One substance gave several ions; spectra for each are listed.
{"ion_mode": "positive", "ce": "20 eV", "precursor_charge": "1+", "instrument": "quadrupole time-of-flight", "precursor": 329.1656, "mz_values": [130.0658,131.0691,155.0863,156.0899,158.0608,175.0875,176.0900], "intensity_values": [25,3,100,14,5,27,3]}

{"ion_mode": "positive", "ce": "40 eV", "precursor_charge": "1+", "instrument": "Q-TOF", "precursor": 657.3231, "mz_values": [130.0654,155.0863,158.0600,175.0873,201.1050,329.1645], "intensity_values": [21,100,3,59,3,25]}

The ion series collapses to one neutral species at 328.1583 from 329.1656 as [M+H]+, 328.1579 from 657.3231 as [2M+H]+.
Q: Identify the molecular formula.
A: C22H20N2O
Q: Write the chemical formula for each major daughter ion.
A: from the [2M+H]+ precursor, 329.1645 C22H21N2O+; 175.0873 C10H11N2O+; 158.0600 C10H8NO+; 155.0863 C12H11+; 130.0654 C9H8N+
Q: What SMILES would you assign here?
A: CC(NC(=O)Cc1c[nH]c2ccccc12)c1ccc2ccccc2c1
